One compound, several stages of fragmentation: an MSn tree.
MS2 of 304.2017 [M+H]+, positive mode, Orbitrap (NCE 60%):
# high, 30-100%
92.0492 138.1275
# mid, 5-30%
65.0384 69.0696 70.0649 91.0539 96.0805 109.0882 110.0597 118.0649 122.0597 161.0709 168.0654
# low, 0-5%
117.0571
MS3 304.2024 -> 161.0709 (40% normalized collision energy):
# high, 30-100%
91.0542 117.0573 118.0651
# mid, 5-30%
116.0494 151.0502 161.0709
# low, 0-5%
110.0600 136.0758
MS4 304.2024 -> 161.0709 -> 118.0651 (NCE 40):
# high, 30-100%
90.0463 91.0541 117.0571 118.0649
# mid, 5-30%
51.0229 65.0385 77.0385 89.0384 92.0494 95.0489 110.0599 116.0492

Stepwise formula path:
C17H26N3O2+ -(C8H17NO)-> C9H9N2O+ -(CHNO)-> C8H8N+
1. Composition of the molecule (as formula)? C17H25N3O2
2. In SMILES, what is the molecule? COc1cc(C)cnc1C(=O)NCC1CCN(C2CC2)CC1
